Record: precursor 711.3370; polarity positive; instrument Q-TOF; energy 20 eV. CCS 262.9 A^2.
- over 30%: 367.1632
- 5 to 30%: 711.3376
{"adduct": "[2M+Na]+", "formula": "C19H24N2O4"}
